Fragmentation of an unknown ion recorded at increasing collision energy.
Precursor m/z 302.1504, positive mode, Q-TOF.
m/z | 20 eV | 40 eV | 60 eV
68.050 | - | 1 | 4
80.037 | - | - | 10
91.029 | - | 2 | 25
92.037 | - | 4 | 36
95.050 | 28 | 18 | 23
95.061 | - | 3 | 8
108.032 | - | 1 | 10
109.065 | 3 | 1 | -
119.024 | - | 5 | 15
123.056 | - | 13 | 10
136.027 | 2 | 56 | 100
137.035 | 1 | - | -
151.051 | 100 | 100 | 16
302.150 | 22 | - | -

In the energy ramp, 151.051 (C7H7N2O2+) starts as the base peak and 136.027 (C6H4N2O2+) ends as it.
ADDUCT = [M+H]+
FORMULA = C16H19N3O3
SMILES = COc1ncccc1NC(=O)N(Cc1ccc(C)o1)C1CC1
